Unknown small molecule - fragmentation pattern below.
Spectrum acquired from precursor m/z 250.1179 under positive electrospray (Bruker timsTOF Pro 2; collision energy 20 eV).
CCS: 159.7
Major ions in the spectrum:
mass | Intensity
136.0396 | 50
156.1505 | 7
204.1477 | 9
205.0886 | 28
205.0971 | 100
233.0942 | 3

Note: [M+H]+ assumed; M = 250.1179 - 1.0073 = 249.1106 Da.
Tolerance 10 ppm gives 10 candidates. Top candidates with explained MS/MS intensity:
C7H16ClN7O +0.6 ppm, 78%
C12H15N3O3 -2.9 ppm, 92%
C9H16FN3O4 -7.5 ppm, 66%
C8H11N9O +7.9 ppm, 76%
C10H20NO4P -9.5 ppm, 70%
Looks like C12H15N3O3 is the answer: fragments fit, -2.9 ppm, RDBE 7.
Formulas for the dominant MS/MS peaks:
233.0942 C12H13N2O3+, loss of ammonia (H3N)
205.0971 C11H13N2O2+, loss of formamide (or NH3 + CO) (CH3NO)
136.0396 C7H6NO2+, loss of C5H10N2O
Annotation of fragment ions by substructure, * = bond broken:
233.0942 *C(=O)C1CCCN1C(=O)c1cc(C)nc(O)c1
205.0971 *C1CCCN1C(=O)c1cc(C)nc(O)c1
136.0396 *C(=O)c1cc(C)nc(O)c1
These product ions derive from Cc1cc(C(=O)N2CCCC2C(N)=O)cc(O)n1, molecular formula C12H15N3O3.
